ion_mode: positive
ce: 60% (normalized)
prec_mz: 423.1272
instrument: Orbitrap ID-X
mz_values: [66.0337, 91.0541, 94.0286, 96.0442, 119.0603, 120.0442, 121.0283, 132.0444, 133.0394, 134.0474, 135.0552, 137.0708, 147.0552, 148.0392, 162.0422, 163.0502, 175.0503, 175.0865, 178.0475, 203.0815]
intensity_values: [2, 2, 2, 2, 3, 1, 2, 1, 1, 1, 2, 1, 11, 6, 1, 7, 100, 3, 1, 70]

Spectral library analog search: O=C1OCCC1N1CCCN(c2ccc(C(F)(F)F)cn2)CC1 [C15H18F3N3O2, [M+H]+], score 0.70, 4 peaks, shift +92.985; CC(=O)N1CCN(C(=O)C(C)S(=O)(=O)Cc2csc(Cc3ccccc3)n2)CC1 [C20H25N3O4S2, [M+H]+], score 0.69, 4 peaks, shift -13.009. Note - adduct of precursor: [M+H]+. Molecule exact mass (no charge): 422.1202. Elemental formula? C19H17F3N4O4. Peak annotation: 203.0815 C11H11N2O2+, 175.0865 C10H11N2O+, 175.0503 C9H7N2O2+, 163.0502 C8H7N2O2+, 148.0392 C8H6NO2+, 147.0552 C8H7N2O+, 119.0603 C7H7N2+. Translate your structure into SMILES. O=C(NCCCn1nc(-c2ccco2)ccc1=O)Nc1ccc(OC(F)(F)F)cc1.
